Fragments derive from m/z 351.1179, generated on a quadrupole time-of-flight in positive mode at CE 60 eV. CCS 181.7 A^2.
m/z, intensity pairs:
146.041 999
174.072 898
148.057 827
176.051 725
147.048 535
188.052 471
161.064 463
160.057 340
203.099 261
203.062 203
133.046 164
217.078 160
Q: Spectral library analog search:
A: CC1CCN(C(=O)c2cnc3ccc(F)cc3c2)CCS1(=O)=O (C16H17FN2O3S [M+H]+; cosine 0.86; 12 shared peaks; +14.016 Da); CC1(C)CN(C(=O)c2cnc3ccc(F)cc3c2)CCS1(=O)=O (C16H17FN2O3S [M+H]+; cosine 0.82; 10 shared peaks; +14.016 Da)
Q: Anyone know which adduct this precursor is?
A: [M+H]+
Q: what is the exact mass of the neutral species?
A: 350.1100
Q: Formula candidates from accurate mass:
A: C17H19FN2O3S (+1.7 ppm), C25H18S (-6.6 ppm), C8H18F3N6O4P (+7.7 ppm); 106 CHNOPSFCl formulas within 10 ppm
Q: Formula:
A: C17H19FN2O3S
Q: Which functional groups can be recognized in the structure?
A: amide; sulfone; benzene ring; pyridine; aryl fluoride
Q: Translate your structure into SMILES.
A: c1c(C(=O)N2CCC(C)(C)S(=O)(=O)CC2)cnc2ccc(F)cc12
Q: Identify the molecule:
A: 4-(6-fluoroquinoline-3-carbonyl)-7,7-dimethyl-1lambda6,4-thiazepane-1,1-dione
